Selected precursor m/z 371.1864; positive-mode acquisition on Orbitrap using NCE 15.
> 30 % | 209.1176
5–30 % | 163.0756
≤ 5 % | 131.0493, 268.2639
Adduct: [M+H-H2O]+
Neutral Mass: 388.1886
Candidate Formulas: C23H24N4O2 (-0.6 ppm), C22H28O6 (+2.8 ppm), C20H30F2O3S (+3.4 ppm), C21H29N2O3P (-4.9 ppm); 43 CHNOPSFCl formulas within 5 ppm
Formula: C22H28O6
Smiles: COc1cc(C=CCO)ccc1OC(C)Cc1cc(OC)c(OC)c(OC)c1
